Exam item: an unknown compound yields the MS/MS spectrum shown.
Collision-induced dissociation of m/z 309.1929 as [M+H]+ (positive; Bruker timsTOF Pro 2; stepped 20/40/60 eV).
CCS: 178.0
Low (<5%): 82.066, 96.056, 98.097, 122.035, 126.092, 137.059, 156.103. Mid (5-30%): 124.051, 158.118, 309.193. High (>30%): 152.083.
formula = C15H24N4O3
name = methyl (3S,4S)-1-[(3-ethyl-1-methyl-1H-pyrazol-5-yl)carbamoyl]-3,4-dimethylpyrrolidine-3-carboxylate
smiles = CCc1cc(NC(=O)N2CC(C)C(C)(C(=O)OC)C2)n(C)n1
